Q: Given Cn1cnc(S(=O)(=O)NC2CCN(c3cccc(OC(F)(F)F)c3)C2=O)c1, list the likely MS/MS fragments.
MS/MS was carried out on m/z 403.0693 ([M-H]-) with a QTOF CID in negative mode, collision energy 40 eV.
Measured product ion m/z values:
81.0462: 12, 145.0077: 73, 186.0345: 100, 199.0059: 3
